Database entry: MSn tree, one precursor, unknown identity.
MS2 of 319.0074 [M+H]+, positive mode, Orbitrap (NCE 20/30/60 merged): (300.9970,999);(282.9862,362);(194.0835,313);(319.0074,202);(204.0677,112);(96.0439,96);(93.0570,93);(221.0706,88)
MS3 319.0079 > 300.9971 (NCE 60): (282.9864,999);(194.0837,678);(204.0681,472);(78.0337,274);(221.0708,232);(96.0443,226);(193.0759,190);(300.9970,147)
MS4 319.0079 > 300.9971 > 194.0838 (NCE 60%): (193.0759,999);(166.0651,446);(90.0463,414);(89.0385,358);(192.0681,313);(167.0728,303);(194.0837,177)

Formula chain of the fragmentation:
C14H12BrN2O2+ -(H2O)-> C14H10BrN2O+ -(CBrO)-> C13H10N2+
Anyone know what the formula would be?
C14H11BrN2O2
Which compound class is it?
Organoheterocyclic compounds > Indoles and derivatives > Indolines
Proposed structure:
O=C1Nc2ccc(Br)cc2C1(O)Cc1ccccn1
